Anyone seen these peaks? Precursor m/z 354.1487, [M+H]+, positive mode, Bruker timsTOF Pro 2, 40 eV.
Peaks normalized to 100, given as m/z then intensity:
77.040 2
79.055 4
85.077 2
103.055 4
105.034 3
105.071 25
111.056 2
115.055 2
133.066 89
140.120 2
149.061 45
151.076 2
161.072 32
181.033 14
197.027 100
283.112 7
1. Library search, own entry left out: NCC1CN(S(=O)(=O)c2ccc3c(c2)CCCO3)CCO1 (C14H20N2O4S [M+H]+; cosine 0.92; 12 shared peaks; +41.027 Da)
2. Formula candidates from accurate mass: C16H23N3O4S (+1.4 ppm), C14H20FN7OS (-5.6 ppm), C8H22ClF2N7O4 (+6.9 ppm), C20H15N7 (+7.2 ppm); 65 CHNOPSFCl formulas within 10 ppm
3. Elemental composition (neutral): C16H23N3O4S
4. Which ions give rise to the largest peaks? 283.112 C13H19N2O3S+, 197.027 C9H9O3S+, 181.033 C9H9O2S+, 133.066 C9H9O+, 105.071 C8H9+
5. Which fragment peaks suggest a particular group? 77.040 = phenyl
6. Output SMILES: CCNC(=O)N1CCC(NS(=O)(=O)c2ccc3c(c2)CCCO3)C1
